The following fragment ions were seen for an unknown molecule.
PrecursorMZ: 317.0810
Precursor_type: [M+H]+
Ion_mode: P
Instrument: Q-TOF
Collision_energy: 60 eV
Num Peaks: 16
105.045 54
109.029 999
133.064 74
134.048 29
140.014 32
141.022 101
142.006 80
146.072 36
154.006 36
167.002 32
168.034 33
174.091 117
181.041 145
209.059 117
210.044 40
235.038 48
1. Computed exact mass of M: 316.0727
2. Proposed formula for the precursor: C15H14ClN4O2+
3. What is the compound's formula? C15H13ClN4O2
4. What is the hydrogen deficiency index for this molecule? 11
5. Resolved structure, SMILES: Cc1nc(-c2ccc(NC(=O)c3ccoc3C)cc2Cl)n[nH]1
6. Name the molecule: N-[3-chloro-4-(5-methyl-1H-1,2,4-triazol-3-yl)phenyl]-2-methylfuran-3-carboxamide
